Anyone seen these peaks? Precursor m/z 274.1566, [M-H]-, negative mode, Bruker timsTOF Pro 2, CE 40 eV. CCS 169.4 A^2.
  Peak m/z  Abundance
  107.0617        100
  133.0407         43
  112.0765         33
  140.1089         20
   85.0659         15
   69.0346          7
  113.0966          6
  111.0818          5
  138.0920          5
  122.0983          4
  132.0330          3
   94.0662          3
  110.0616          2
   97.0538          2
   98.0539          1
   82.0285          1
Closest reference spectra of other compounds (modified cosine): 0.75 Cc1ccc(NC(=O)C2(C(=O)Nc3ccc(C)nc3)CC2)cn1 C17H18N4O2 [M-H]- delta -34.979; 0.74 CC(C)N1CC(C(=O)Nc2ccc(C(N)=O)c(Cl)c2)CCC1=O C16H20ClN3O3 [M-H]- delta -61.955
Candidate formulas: C15H21N3O2 (+1.8 ppm), C13H26NO3P (-4.2 ppm), C14H26ClNO2 (-4.8 ppm); 8 CHNOPSFCl formulas within 10 ppm
Give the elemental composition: C15H21N3O2
Assigned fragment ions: 140.1089 C8H14NO-, 133.0407 C7H5N2O-, 113.0966 C7H13O-, 112.0765 C6H10NO-, 111.0818 C7H11O-, 107.0617 C6H7N2-, 85.0659 C5H9O-, 69.0346 C4H5O-
2D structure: Cc1cnccc1NC(=O)N1CC(C)OC2(CCC2)C1
